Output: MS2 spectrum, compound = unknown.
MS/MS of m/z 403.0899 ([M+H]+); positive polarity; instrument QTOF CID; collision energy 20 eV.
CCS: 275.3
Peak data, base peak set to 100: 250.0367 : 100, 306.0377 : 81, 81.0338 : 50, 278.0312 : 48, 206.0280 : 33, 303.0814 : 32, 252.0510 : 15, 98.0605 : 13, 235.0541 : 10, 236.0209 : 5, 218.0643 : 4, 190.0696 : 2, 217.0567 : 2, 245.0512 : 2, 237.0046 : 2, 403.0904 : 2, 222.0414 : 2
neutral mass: 402.0820
precursor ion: C18H19N4O3S2+
fragments: 306.0377 C13H12N3O2S2+, 303.0814 C15H15N2O3S+, 235.0541 C11H11N2O2S+, 218.0643 C12H12NOS+, 206.0280 C10H8NO2S+, 98.0605 C5H8NO+, 81.0338 C5H5O+
formula: C18H18N4O3S2
rdbe: 12
groups: amide; furan; thiophene
smiles: Cc1nnsc1C(=O)Nc1sc2c(c1C(=O)NCc1ccco1)CCCC2
